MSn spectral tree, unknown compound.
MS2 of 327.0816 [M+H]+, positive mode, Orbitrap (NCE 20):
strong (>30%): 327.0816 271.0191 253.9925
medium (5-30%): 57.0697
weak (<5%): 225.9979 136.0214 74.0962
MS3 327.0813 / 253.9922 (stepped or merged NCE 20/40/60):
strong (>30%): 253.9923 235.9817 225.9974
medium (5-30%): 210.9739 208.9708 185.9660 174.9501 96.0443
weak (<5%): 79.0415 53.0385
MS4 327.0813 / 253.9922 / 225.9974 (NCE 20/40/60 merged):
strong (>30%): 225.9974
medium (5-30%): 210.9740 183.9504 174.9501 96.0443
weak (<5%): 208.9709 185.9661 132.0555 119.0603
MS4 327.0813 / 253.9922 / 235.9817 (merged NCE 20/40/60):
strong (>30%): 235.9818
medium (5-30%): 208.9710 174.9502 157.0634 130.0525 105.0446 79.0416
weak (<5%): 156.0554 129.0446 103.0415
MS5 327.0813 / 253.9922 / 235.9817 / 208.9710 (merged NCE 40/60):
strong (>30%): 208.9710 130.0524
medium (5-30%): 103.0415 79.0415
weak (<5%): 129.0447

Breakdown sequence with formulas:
C13H20BrN4O+, minus C4H11N gives C9H9BrN3O+, minus CO gives C8H9BrN3+
C13H20BrN4O+, minus C4H11N gives C9H9BrN3O+, minus H2O gives C9H7BrN3+, minus CHN gives C8H6BrN2+
Question: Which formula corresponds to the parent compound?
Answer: C13H19BrN4O
Question: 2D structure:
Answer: CC(C)(C)NC(=O)C1CCN(c2ncc(Br)cn2)C1
Question: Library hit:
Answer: 1-(5-bromopyrimidin-2-yl)-N-tert-butylpyrrolidine-3-carboxamide
